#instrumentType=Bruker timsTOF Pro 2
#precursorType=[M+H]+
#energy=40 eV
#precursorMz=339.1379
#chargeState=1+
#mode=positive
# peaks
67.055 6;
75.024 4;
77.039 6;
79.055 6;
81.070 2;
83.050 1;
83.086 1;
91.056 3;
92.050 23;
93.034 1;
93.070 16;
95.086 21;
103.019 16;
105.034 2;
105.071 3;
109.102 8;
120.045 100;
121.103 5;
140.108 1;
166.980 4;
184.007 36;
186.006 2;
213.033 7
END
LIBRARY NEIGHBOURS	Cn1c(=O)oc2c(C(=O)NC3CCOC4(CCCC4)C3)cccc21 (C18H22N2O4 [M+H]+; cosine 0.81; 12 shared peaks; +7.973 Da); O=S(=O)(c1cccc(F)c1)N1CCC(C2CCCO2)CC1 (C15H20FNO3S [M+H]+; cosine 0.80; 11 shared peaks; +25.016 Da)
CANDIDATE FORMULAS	C16H19F5O2 (+0.3 ppm), C16H22N2O4S (+1.8 ppm), C15H25Cl2FN2O (-6.4 ppm), C15H25F2O2PS (+7.5 ppm), C12H24ClN4O3P (+9.4 ppm); 66 CHNOPSFCl formulas within 10 ppm
FORMULA	C16H22N2O4S
PRECURSOR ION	C16H23N2O4S+
RDBE	7
GROUPS	amide, sulfonamide, benzene ring, pyrrolidine
SMILES	CC1N(S(=O)(=O)c2cccc(C(N)=O)c2)CCC12CCOCC2
NAME	3-({1-methyl-8-oxa-2-azaspiro[4.5]decan-2-yl}sulfonyl)benzamide
